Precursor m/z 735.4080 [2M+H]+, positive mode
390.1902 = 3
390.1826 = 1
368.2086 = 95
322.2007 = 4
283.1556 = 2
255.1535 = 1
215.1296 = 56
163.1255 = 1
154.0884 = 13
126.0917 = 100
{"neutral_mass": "367.2008", "formula": "C20H25N5O2", "rdbe": "11", "groups": "amide; lactam; benzene ring", "smiles": "N1(C(=O)C(CC)N2CCCC2=O)CCn2c(Cc3ccccc3)nnc2C1", "instrument": "Bruker timsTOF Pro 2", "collision_energy": "60 eV", "ccs": "266.7"}
